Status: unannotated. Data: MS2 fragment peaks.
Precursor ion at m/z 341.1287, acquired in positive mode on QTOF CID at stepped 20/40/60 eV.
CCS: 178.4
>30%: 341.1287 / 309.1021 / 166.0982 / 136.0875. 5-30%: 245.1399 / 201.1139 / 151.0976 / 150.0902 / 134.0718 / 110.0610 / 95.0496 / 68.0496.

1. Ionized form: [M+H]+
2. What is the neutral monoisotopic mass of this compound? 340.1205
3. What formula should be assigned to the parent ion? C14H21N4O4S+
4. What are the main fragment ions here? 309.1021 C13H17N4O3S+, 166.0982 C8H12N3O+, 151.0976 C7H11N4+, 136.0875 C7H10N3+, 134.0718 C7H8N3+, 95.0496 C6H7O+, 68.0496 C4H6N+
5. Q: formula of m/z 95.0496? C6H7O+
6. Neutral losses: CH4O (methanol) to 309.1021
7. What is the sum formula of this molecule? C14H20N4O4S
8. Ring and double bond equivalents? 7
9. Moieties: methoxy; sulfonamide; furan
10. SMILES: O=S(=O)(NC1CCCn2nc(COC)nc21)c1cc(C)oc1C
